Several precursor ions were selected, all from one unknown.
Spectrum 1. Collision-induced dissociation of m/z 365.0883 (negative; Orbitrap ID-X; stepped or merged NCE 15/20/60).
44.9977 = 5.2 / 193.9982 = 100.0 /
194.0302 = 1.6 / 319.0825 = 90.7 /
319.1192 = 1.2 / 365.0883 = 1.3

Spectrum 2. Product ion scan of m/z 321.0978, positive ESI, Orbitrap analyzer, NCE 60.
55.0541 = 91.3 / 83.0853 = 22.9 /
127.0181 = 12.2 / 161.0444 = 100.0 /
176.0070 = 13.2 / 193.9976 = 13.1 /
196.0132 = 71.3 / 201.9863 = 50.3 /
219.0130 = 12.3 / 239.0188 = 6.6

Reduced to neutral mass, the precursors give 320.0901 from 365.0883 as [M+HCOO]-, 320.0905 from 321.0978 as [M+H]+.
{"formula": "C14H16ClF3N2O", "fragments": "from the [M+HCOO]- precursor, 319.0825 C14H15ClF3N2O-; 193.9982 C7H4ClF3N-", "smiles": "O=C(Nc1ccc(Cl)c(C(F)(F)F)c1)NC1CCCCC1"}
